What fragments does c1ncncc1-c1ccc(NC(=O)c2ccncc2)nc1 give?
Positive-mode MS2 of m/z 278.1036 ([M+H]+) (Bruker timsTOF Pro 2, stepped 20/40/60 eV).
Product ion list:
278.104,100|250.109,64|80.050,52|156.056,38|199.062,14|
129.045,11|102.034,11|223.098,6|78.034,6|79.042,5|
196.088,5|260.092,4|235.098,4
